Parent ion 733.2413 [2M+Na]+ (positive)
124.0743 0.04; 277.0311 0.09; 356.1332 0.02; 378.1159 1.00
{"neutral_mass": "355.1256", "formula": "C15H16F3N5O2", "groups": "alcohol; urea; pyridine; pyrrolidine; pyrazole; trifluoromethyl", "smiles": "O=C(Nc1ccn(-c2ncccc2C(F)(F)F)n1)N1CCCC1CO", "instrument": "Bruker timsTOF Pro 2", "collision_energy": "stepped 20/40/60 eV", "ccs": "248.7"}
